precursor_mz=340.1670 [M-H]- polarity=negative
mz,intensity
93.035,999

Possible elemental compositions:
C19H23N3O3 (+1.0 ppm), C12H29ClN5O2P (-1.4 ppm), C13H24N7O2P (+4.0 ppm), C9H24FN9O2S (-4.4 ppm); 42 CHNOPSFCl formulas within 10 ppm
Molecular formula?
C19H23N3O3
Which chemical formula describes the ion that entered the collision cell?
C19H22N3O3-
Q: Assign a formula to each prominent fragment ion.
93.035 C6H5O-
Index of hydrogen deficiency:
10
Please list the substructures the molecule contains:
urea; benzene ring; piperidine
Elucidated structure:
C(=O)(Nc1c(C)noc1C1CC1)N1CCC(Oc2ccccc2)CC1
Instrument:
Bruker timsTOF Pro 2
Which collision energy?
60 eV
Collision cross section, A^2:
192.1
